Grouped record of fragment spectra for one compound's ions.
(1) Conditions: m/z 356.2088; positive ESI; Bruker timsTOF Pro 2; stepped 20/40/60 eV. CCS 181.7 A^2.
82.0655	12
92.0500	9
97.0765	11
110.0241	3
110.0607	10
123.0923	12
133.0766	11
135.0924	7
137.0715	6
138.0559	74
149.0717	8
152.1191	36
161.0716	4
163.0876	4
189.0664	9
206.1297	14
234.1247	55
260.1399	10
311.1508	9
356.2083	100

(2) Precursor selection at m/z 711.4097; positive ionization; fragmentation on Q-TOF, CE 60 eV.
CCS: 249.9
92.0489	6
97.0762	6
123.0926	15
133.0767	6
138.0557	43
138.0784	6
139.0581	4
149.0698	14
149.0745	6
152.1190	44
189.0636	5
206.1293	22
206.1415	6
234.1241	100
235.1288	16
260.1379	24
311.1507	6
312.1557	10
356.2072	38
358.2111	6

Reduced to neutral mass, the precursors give 355.2015 from 356.2088 as [M+H]+, 355.2012 from 711.4097 as [2M+H]+.
Formula: C19H25N5O2
Fragments: from the [M+H]+ precursor, 234.1247 C12H16N3O2+; 206.1297 C11H16N3O+; 152.1191 C8H14N3+; 138.0559 C7H8NO2+; 123.0923 C7H11N2+
Smiles: CN(Cc1ccccn1)C(=O)C1CC(=O)N(CC)C1c1nccn1CC
